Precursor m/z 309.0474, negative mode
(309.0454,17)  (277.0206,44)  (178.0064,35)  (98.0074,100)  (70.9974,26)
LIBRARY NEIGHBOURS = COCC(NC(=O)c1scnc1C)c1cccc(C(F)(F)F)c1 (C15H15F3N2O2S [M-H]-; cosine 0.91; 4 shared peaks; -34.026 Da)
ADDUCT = [M-H]-
CANDIDATE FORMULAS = C14H15ClN2O2S (+1.3 ppm), C9H18ClF3N2S2 (-1.7 ppm), C17H8F2N2O2 (-2.3 ppm), C7H17F2N2O5PS (-5.5 ppm), C17H11FN2OS (-9.5 ppm); 82 CHNOPSFCl formulas within 10 ppm
FORMULA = C14H15ClN2O2S
NEUTRAL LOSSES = CH4O (methanol) to 277.0206
NAME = N-[1-(4-chlorophenyl)-2-methoxyethyl]-4-methyl-1,3-thiazole-5-carboxamide
SMILES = c1cc(C(COC)NC(=O)c2scnc2C)ccc1Cl
INSTRUMENT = Bruker timsTOF Pro 2
COLLISION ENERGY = 20 eV
CCS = 173.1
